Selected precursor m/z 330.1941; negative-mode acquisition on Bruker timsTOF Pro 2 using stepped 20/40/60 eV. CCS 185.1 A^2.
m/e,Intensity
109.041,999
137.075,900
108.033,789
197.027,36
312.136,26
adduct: [M-H]-
formula: C17H25N5O2
precursor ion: C17H24N5O2-
rdbe: 8
smiles: CCOc1ncccc1NC(=O)NC(C)Cc1c(C)nn(C)c1C
